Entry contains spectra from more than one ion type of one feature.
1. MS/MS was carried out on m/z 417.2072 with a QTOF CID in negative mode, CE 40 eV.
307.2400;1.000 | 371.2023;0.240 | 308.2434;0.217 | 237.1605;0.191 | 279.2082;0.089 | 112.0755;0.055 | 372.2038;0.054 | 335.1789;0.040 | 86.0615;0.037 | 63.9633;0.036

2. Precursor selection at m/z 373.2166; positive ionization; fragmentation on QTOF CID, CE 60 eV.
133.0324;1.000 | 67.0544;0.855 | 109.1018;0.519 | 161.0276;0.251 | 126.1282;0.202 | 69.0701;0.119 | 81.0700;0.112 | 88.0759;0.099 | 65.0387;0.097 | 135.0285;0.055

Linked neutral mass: 372.2090 from 417.2072 as [M+HCOO]-, 372.2093 from 373.2166 as [M+H]+
Formula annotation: C18H32N2O4S. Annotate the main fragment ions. from the [M+HCOO]- precursor, 371.2023 C18H31N2O4S-; 307.2400 C18H31N2O2-; 279.2082 C16H27N2O2-; 237.1605 C13H21N2O2-; 112.0755 C6H10NO-. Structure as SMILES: CCCC(=O)NCC1CCC(CNC(=O)C2CCS(=O)(=O)CC2)CC1. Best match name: 1,1-dioxo-N-{[(1r,4r)-4-(butanamidomethyl)cyclohexyl]methyl}-1lambda6-thiane-4-carboxamide.
